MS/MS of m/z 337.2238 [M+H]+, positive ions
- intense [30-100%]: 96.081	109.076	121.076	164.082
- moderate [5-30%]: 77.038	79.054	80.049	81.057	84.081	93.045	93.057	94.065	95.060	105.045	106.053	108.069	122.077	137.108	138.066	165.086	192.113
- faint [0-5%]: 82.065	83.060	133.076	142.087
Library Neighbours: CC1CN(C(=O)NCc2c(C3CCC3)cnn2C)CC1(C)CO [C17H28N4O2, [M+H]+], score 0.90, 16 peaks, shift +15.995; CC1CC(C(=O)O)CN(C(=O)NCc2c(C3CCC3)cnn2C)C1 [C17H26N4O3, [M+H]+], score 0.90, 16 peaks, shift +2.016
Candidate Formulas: C17H28N4O3 (+1.1 ppm), C14H32N4O3S (-8.9 ppm), C12H26F2N8O (-9.6 ppm); 19 CHNOPSFCl formulas within 10 ppm
Formula: C17H28N4O3
Rdbe: 6
Groups: alcohol, methoxy, urea, piperidine, pyrazole
Smiles: COC1(CO)CCCN(C(=O)NCc2c(C3CCC3)cnn2C)C1
Name: N-[(4-cyclobutyl-1-methyl-1H-pyrazol-5-yl)methyl]-3-(hydroxymethyl)-3-methoxypiperidine-1-carboxamide
Instrument: Bruker timsTOF Pro 2
Collision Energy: 60 eV
Ccs: 183.0
